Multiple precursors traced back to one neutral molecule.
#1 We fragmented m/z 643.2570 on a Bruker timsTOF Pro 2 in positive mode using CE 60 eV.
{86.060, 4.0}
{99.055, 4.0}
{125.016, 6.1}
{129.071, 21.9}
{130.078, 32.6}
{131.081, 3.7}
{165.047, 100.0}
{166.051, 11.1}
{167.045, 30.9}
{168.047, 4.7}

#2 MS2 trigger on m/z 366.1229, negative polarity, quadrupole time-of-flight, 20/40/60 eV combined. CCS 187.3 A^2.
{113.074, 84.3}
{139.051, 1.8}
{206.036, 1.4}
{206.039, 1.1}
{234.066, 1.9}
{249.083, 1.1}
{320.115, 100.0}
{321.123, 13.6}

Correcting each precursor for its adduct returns 321.1249 from 643.2570 as [2M+H]+; 321.1247 from 366.1229 as [M+HCOO]-.
formula	C16H20ClN3O2
fragments	from the [2M+H]+ precursor, 165.047 C10H10Cl+, 130.078 C10H10+, 129.071 C10H9+, 125.016 C7H6Cl+, 99.055 C4H7N2O+
smiles	O=C1CCN(C(=O)NC(c2ccc(Cl)cc2)C2CC2)CCN1
